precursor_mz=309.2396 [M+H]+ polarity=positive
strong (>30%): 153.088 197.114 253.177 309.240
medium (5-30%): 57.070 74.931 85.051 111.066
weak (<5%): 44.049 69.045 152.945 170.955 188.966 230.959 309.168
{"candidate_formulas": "C15H28N6O (-0.4 ppm), C14H32N2O5 (+3.9 ppm), C12H29FN6O2 (-4.1 ppm); 5 CHNOPSFCl formulas within 5 ppm", "formula": "C15H28N6O", "rdbe": "5", "name": "N~2~-(sec-butyl)-N~4~-(tert-butyl)-6-(4-morpholinyl)-1,3,5-triazine-2,4-diamine", "smiles": "CCC(C)Nc1nc(NC(C)(C)C)nc(N2CCOCC2)n1", "instrument": "Orbitrap ID-X", "collision_energy": "merged NCE 20/45/60"}
